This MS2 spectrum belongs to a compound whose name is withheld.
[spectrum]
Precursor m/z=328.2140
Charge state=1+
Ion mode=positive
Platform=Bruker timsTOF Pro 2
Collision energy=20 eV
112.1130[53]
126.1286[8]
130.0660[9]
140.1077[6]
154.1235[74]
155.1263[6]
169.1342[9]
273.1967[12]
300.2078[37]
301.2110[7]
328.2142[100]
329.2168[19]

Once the [M+H]+ adduct is accounted for, M = 328.2140 - 1.0073 = 327.2067 Da.
Formula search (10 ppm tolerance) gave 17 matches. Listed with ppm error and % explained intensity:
C15H26FN5O2 -1.0 ppm, 78%
C10H27ClFN9 +1.6 ppm, 75%
C18H25N5O +2.5 ppm, 87%
C16H30N3O2P -2.6 ppm, 67%
C13H25F4N5 +6.5 ppm, 83%
Fragment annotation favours C18H25N5O, with a +2.5 ppm error and RDBE of 9.
Explained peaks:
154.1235 C9H16NO+, loss of C9H10N4
140.1077 C8H14NO+, loss of C10H12N4
126.1286 C8H16N+, loss of C10H10N4O
112.1130 C7H14N+, loss of C11H12N4O
For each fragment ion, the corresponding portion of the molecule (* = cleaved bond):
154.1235 *CC(=O)N1CCCCC1CC
140.1077 *C(=O)N1CCCCC1CC
112.1130 *N1CCCCC1CC
Taken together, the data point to CCC1CCCCN1C(=O)Cn1nnc(Cc2ccccc2C)n1 (C18H25N5O).
